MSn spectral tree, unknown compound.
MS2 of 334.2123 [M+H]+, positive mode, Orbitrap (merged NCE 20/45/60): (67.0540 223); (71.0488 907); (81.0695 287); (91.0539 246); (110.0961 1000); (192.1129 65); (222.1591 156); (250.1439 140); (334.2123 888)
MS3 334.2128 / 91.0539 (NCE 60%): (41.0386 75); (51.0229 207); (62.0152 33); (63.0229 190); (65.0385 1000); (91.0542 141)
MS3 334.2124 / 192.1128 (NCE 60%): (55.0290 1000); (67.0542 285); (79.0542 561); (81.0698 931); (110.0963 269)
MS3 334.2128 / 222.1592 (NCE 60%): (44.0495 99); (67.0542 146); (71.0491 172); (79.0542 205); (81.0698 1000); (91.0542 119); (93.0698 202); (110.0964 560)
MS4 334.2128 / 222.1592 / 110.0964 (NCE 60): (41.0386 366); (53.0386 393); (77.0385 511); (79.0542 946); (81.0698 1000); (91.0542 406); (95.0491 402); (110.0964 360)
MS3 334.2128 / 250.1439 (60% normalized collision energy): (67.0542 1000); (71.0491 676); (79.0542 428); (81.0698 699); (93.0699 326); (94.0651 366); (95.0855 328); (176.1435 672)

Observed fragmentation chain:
C18H28N3O3+, minus C11H21N3O3 gives C7H7+
C18H28N3O3+, minus C8H14O2 gives C10H14N3O+
C18H28N3O3+, minus C6H8O2 gives C12H20N3O+, minus C5H8N2O gives C7H12N+
1. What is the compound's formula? C18H27N3O3
2. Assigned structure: CC(C)c1noc(C23CCCC2CN(CC2(CC(=O)O)CC2)C3)n1
